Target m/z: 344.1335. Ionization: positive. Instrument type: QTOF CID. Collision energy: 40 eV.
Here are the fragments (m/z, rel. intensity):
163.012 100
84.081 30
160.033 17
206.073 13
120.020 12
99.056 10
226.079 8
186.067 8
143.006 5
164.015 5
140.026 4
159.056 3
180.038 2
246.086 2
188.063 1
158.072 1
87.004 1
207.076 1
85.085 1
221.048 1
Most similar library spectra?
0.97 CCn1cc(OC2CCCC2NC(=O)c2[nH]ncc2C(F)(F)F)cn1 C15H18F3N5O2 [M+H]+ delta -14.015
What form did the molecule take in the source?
[M+H]+
Candidate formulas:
C14H16F3N5O2 (+1.8 ppm), C10H18N9O3P (-2.3 ppm), C14H19F2N5OS (-4.7 ppm), C14H25ClF2NO2P (-5.0 ppm), C10H23Cl2N7O2 (-8.2 ppm); 59 CHNOPSFCl formulas within 10 ppm
Proposed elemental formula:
C14H16F3N5O2
functional_groups:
amide, pyrazole, trifluoromethyl
Compound:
N-[(1S,2R)-2-[(1-methyl-1H-pyrazol-4-yl)oxy]cyclopentyl]-4-(trifluoromethyl)-1H-pyrazole-5-carboxamide
Structure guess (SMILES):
Cn1cc(OC2CCCC2NC(=O)c2[nH]ncc2C(F)(F)F)cn1
